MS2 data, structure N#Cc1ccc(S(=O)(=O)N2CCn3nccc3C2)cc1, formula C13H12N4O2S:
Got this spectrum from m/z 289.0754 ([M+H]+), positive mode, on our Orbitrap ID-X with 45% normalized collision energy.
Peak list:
big peaks (30-100%): m/z 94.052 [C5H6N2+] / 95.060 [C5H7N2+] / 96.068 [C5H8N2+] / 122.071 [C6H8N3+]
mid-size peaks (5-30%): m/z 56.049 [C3H6N+] / 61.010 / 68.037 [C3H4N2+] / 68.049 / 79.021 / 81.044 [C4H5N2+] / 99.055 / 120.044 / 123.079 [C6H9N3+] / 130.040 / 157.011 / 165.995 [C7H4NO2S+]
